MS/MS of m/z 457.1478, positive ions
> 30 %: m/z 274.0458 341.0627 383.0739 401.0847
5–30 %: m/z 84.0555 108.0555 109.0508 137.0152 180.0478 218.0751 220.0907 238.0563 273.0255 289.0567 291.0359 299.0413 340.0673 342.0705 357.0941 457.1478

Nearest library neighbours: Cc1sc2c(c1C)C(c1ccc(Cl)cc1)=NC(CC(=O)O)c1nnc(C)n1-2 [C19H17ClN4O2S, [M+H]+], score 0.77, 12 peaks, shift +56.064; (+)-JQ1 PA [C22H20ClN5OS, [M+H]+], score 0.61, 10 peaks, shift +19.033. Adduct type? [M+H]+. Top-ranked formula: C23H25ClN4O2S. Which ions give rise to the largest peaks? 401.0847 C19H18ClN4O2S+, 383.0739 C19H16ClN4OS+, 274.0458 C15H13ClNS+, 218.0751 C11H12N3S+, 84.0555 C3H6N3+. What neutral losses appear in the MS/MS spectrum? C4H8 (butene) to 401.0847. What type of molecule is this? Organoheterocyclic compounds > Thienodiazepines. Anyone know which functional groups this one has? ester, benzene ring, thiophene, aryl chloride. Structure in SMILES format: Cc1sc2c(c1C)C(c1ccc(Cl)cc1)=NC(CC(=O)OC(C)(C)C)c1nnc(C)n1-2. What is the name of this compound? (-)-JQ1. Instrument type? Orbitrap ID-X. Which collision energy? merged NCE 20/30/60.
